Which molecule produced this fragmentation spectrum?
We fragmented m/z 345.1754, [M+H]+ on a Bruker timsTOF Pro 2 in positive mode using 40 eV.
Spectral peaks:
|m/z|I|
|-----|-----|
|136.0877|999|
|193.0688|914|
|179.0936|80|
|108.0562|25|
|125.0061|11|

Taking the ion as [M+H]+, the neutral mass is 345.1754 - 1.0073 = 344.1681 Da.
formula_candidates=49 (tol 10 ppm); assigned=C18H24N4OS; error=+3.0 ppm; rdbe=9
Consistent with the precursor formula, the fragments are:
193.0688 C11H13OS+, loss of C7H12N4
179.0936 C8H11N4O+, loss of C10H14S
136.0877 C7H10N3+, loss of C11H15NOS
Q: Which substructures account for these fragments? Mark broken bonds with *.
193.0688 *C(=O)c1cc2c(s1)CCCCCC2
179.0936 *C(=O)NCCc1nnc2n1CCC2
136.0877 *CCc1nnc2n1CCC2
The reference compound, O=C(NCCc1nnc2n1CCC2)c1cc2c(s1)CCCCCC2, has the formula C18H24N4OS.
